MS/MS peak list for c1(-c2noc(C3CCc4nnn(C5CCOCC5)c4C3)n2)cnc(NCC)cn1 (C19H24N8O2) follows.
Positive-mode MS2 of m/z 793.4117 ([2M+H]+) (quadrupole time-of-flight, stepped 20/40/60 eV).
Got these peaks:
- DOMINANT (above 30% of base peak): 397.210 [C19H25N8O2+]
- INTERMEDIATE (5-30%): 164.094 [C7H10N5+]
- MINOR (below 5%): 94.066 / 150.068 [C7H8N3O+] / 234.123 / 325.152 [C15H17N8O+]
